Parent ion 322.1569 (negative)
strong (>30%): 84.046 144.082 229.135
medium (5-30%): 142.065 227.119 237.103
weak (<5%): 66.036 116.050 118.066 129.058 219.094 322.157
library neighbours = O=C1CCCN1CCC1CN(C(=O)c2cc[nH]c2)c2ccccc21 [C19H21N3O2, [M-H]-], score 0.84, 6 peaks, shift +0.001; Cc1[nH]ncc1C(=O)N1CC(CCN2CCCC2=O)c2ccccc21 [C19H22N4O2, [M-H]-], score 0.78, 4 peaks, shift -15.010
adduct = [M-H]-
neutral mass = 323.1634
candidate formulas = C14H24F3N3S (-0.4 ppm), C19H21N3O2 (+2.5 ppm), C11H22F5N3O2 (+3.0 ppm), C16H22F5N (-9.5 ppm); 28 CHNOPSFCl formulas within 10 ppm
formula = C19H21N3O2
groups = amide; lactam; benzene ring
smiles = O=C1CCCN1CCC1CN(C(=O)c2ccc[nH]2)c2ccccc21
instrument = Bruker timsTOF Pro 2
collision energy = 40 eV
ccs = 175.8
